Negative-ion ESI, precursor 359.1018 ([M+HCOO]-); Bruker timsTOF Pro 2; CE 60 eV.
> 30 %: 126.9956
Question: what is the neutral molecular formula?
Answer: C14H19ClN2O4
Question: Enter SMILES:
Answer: O=C(NCCOc1cccc(Cl)c1)N1CCOC(CO)C1
Question: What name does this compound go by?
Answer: N-[2-(3-chlorophenoxy)ethyl]-2-(hydroxymethyl)morpholine-4-carboxamide
